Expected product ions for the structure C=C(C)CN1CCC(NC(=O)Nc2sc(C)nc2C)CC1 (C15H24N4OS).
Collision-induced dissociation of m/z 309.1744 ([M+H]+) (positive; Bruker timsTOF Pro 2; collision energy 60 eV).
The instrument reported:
strong (>30%): 70.995 82.065 84.081 138.128
medium (5-30%): 80.050 88.021 108.080 155.028
